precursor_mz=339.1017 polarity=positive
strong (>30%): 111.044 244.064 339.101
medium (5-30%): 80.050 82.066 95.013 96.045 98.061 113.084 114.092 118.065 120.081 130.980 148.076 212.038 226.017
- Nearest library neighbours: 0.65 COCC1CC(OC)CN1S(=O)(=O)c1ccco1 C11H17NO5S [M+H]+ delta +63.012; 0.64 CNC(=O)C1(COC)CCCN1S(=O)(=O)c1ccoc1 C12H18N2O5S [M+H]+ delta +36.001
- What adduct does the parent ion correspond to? [M+H]+
- Based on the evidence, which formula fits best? C15H18N2O5S
- SMILES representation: COC1CC(COc2cccnc2)N(S(=O)(=O)c2ccco2)C1
- Which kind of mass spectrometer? Bruker timsTOF Pro 2
- Energy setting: stepped 20/40/60 eV
- CCS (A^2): 169.3
